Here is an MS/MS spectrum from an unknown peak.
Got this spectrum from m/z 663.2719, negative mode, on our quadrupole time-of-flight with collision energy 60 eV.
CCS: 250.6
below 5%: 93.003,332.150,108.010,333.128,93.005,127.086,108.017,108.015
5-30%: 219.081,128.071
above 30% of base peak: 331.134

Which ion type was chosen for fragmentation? [2M-H]-. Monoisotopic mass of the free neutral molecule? 332.1406. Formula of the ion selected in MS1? C28H47N4O10S2-. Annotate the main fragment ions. 128.071 C6H10NO2-; 93.003 C2H5O2S-. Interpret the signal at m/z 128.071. C6H10NO2-. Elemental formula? C14H24N2O5S. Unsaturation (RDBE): 4. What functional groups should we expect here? carboxylic acid, amide, sulfonamide, piperidine. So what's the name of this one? rac-(1R,2S)-2-[1-(ethanesulfonyl)piperidine-4-amido]cyclopentane-1-carboxylic acid. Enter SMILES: CCS(=O)(=O)N1CCC(C(=O)NC2CCCC2C(=O)O)CC1.
